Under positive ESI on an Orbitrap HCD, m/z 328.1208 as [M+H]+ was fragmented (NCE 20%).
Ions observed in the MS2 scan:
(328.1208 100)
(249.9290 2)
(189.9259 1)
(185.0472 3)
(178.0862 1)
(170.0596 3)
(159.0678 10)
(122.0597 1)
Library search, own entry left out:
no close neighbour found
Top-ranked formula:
C18H18ClN3O
Structure, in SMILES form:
CCCc1nn(C)c(C(=O)Nc2cccc3ccccc23)c1Cl
